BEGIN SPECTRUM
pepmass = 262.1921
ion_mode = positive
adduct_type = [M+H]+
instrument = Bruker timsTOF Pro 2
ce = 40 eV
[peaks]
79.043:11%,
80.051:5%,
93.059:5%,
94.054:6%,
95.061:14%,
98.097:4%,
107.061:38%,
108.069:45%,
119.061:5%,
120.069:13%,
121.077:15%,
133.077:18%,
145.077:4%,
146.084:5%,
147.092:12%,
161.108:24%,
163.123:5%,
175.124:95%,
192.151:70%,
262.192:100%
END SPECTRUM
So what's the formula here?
C15H23N3O
Peak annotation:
192.151 C11H18N3+; 175.124 C11H15N2+; 108.069 C6H8N2+
Assigned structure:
c1cnccc1N1CCC(CNC(=O)CCC)CC1
